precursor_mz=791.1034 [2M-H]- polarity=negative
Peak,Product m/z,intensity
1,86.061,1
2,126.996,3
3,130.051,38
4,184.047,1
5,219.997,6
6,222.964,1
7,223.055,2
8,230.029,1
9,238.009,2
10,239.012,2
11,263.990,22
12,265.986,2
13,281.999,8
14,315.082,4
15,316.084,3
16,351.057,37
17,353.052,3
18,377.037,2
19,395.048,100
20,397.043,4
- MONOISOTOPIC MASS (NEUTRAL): 396.0547
- Chemical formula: C17H17ClN2O5S
- Assign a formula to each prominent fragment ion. 130.051 C5H8NO3-, 126.996 C6H4ClO-
- Putative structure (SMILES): O=C(O)C1COCCN1C(=O)Cc1csc(COc2ccc(Cl)cc2)n1
- Compound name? 4-(2-{2-[(4-chlorophenoxy)methyl]-1,3-thiazol-4-yl}acetyl)morpholine-3-carboxylic acid
- Which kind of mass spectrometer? Bruker timsTOF Pro 2
- CE: 40 eV
- CCS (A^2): 265.3
